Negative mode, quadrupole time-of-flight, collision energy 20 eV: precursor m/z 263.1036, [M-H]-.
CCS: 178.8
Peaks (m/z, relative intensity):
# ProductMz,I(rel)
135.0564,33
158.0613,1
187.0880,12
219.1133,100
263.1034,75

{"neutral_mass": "264.1110", "precursor_ion": "C13H15N2O4-", "formula": "C13H16N2O4", "rdbe": "7", "smiles": "O=C(O)C1(OC)CCN(C(=O)c2cccc(C)n2)C1"}
